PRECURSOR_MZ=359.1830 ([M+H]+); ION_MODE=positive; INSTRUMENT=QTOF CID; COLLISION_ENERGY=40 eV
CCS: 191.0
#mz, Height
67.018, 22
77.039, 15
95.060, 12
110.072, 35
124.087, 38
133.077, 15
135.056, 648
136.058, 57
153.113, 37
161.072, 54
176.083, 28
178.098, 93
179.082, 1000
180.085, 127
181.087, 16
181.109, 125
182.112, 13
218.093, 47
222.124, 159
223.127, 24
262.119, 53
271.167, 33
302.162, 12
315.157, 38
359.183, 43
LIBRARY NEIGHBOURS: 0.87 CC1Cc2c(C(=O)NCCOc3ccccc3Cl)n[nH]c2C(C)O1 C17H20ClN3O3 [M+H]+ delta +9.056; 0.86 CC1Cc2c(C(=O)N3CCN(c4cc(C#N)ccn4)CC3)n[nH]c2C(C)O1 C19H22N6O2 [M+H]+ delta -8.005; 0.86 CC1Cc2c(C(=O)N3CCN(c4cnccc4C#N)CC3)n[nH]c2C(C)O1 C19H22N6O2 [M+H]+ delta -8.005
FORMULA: C17H22N6O3
PRECURSOR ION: C17H23N6O3+
RDBE: 10
SMILES: CC1Cc2c(C(=O)N3CCN(c4cnn(C)c4)C(=O)C3)n[nH]c2C(C)O1
